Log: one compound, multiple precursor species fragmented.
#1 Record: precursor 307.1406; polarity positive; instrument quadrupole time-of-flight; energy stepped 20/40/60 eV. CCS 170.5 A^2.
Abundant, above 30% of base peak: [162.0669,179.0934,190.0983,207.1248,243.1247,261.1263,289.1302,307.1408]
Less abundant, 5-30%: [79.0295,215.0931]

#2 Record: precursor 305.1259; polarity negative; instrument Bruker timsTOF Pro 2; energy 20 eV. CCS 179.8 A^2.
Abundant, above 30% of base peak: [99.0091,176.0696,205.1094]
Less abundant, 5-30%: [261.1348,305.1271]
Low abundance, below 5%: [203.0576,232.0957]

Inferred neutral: 306.1333 from 307.1406 as [M+H]+; 306.1332 from 305.1259 as [M-H]-
1. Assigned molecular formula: C14H18N4O4
2. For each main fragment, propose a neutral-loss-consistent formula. from the [M+H]+ precursor, 289.1302 C14H17N4O3+, 243.1247 C13H15N4O+, 207.1248 C10H15N4O+, 190.0983 C10H12N3O+, 162.0669 C8H8N3O+
3. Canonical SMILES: CCn1c(=O)n(CC)c2nc(NC(=O)CCC(=O)O)ccc21
